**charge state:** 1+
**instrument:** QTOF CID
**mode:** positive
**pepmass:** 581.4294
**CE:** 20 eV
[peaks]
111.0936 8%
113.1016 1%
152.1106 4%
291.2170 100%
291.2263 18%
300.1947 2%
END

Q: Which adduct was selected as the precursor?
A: [2M+H]+
Q: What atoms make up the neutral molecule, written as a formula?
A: C16H26N4O
Q: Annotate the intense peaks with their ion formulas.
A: 291.2170 C16H27N4O+; 111.0936 C6H11N2+
Q: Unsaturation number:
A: 6
Q: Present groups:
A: urea, piperidine, pyrazole
Q: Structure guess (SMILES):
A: CCc1nn(C)cc1CNC(=O)N1CCCC(C2CC2)C1
